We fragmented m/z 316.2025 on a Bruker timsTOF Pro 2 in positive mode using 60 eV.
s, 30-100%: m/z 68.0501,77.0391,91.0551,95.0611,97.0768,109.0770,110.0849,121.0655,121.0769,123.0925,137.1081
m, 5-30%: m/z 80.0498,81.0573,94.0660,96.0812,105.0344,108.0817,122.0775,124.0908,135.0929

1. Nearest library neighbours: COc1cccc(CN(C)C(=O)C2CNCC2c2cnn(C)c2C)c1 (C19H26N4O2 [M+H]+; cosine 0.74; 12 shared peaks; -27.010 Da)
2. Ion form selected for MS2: [M+H]+
3. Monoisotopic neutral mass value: 315.1947
4. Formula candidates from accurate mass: C10H27ClFN7O (+0.8 ppm), C18H25N3O2 (+1.7 ppm), C8H23F2N9O2 (+3.0 ppm), C15H29ClF3N (+3.7 ppm), C12H27F2N3O4 (-5.5 ppm); 18 CHNOPSFCl formulas within 10 ppm
5. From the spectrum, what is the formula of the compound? C18H25N3O2
6. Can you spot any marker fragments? 91.0551 = benzyl/tropylium; 77.0391 = phenyl
7. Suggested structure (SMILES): COC(C(=O)N(C)Cc1cn(C)nc1C(C)C)c1ccccc1
